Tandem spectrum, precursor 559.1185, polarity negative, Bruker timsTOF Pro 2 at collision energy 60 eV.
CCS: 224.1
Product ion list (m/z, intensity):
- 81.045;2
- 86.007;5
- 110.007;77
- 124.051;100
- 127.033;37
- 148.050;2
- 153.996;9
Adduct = [2M-H]-
Formula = C11H12N4O3S
Groups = carboxylic acid, amide, pyrazole, thiazole
Smiles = Cc1cc(C(=O)NCCc2nc(C(=O)O)cs2)n[nH]1
Name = 2-{2-[(5-methyl-1H-pyrazol-3-yl)formamido]ethyl}-1,3-thiazole-4-carboxylic acid
